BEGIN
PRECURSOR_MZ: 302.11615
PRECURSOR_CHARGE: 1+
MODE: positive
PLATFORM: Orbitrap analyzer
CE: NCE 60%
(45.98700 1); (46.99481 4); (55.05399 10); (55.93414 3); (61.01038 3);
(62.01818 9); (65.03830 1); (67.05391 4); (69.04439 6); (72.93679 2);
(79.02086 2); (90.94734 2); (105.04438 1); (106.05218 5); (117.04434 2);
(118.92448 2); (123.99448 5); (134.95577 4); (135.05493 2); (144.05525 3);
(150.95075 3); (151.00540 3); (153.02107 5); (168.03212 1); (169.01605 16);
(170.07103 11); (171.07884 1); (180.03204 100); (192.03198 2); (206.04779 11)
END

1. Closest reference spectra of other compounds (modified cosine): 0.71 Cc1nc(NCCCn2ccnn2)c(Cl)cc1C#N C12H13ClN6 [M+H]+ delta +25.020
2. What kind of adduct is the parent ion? [M+H]+
3. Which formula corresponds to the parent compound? C15H16ClN5
4. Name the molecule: 5-chloro-6-[4-(1H-imidazol-1-yl)piperidin-1-yl]-2-methylpyridine-3-carbonitrile
5. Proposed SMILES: Cc1nc(N2CCC(n3ccnc3)CC2)c(Cl)cc1C#N
